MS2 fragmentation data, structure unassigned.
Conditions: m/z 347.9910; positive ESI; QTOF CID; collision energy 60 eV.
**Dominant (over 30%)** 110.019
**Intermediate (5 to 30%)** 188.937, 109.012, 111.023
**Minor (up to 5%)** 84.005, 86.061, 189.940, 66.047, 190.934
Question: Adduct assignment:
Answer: [M+H]+
Question: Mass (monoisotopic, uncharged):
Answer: 346.9827
Question: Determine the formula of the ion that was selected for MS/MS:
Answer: C12H15BrNO4S+
Question: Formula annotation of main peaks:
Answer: 188.937 C6H6BrS+, 110.019 C6H6S+, 109.012 C6H5S+
Question: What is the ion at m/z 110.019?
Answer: C6H6S+
Question: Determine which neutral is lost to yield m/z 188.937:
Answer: C6H9NO4
Question: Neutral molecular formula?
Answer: C12H14BrNO4S
Question: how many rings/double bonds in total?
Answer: 6
Question: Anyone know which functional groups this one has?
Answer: carboxylic acid, amide, morpholine, thiophene, aryl bromide
Question: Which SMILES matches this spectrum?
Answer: CC(C(=O)N1CCOC(C(=O)O)C1)c1ccc(Br)s1
